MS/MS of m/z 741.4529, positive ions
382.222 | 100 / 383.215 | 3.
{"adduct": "[2M+Na]+", "neutral_mass": "359.2321", "formula": "C19H29N5O2", "instrument": "Bruker timsTOF Pro 2", "collision_energy": "40 eV", "ccs": "278.0"}
